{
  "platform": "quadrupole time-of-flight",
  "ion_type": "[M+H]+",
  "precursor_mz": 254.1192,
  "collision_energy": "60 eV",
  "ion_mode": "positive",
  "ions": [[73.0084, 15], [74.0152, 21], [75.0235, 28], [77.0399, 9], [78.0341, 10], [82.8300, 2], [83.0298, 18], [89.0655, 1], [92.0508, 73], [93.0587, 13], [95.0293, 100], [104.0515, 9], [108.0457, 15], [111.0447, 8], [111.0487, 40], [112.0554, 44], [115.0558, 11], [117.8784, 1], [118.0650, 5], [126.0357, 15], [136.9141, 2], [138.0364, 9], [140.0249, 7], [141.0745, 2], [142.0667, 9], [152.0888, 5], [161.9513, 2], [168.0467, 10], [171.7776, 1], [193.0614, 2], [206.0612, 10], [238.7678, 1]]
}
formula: C13H16FNO3
rdbe: 6
smiles: CCC(CC)C(=O)Nc1ccc(C(=O)O)cc1F
